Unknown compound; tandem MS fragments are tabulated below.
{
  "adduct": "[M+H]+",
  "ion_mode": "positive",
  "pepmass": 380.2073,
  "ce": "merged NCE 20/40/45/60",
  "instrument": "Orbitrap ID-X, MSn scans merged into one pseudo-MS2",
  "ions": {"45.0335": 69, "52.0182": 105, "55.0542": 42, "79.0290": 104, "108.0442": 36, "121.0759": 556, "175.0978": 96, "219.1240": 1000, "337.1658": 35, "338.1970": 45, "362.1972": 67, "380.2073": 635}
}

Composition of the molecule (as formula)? C21H25N5O2
Enter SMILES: CC(=O)c1ccc(N2CCN(C(=O)c3cc(N4CCCC4)ncn3)CC2)cc1
